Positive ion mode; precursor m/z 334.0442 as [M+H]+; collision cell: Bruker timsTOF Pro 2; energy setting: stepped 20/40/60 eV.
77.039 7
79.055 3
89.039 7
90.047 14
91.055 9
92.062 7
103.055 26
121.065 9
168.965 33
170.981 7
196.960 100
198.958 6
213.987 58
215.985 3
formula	C16H16BrNO2
diagnostic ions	91.055 = benzyl/tropylium; 77.039 = phenyl
smiles	Cc1cccc(C(=O)NC(CO)c2ccccc2)c1Br
